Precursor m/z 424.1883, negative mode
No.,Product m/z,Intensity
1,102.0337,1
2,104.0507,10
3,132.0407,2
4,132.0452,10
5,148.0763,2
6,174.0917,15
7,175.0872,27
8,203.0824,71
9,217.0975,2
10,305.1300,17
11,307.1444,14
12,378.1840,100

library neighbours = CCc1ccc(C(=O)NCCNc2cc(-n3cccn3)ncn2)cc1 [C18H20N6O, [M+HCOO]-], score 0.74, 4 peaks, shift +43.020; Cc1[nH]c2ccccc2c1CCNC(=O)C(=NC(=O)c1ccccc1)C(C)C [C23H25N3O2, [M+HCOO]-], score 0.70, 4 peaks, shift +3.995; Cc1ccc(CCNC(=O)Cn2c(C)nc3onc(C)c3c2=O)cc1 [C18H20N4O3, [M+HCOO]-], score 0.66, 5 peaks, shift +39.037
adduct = [M+HCOO]-
candidate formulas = C22H25N3O3 (+1.3 ppm), C13H28F3N3O6 (-7.7 ppm), C17H23F2N7O (-8.2 ppm), C10H22F5N9O (+8.8 ppm); 58 CHNOPSFCl formulas within 10 ppm
formula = C22H25N3O3
fragments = 378.1840 C22H24N3O3-, 305.1300 C19H17N2O2-, 203.0824 C11H11N2O2-, 175.0872 C10H11N2O-, 174.0917 C11H12NO-
rdbe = 12
groups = amide; lactam; benzene ring
smiles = C(=O)(NCc1cccc(C(=O)NCC)c1)c1ccc2c(c1)C(C)(C)C(=O)N2C
name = N-{[3-(ethylcarbamoyl)phenyl]methyl}-1,3,3-trimethyl-2-oxo-2,3-dihydro-1H-indole-5-carboxamide
instrument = Bruker timsTOF Pro 2
collision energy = 40 eV
ccs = 206.9
